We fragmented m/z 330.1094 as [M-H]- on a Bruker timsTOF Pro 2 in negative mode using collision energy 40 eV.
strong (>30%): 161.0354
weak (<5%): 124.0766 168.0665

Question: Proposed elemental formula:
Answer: C16H17N3O5
Question: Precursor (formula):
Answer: C16H16N3O5-
Question: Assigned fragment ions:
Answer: 161.0354 C8H5N2O2-
Question: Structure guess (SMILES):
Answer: O=C(O)C1CCN(C(=O)CCn2c(=O)[nH]c(=O)c3ccccc32)C1
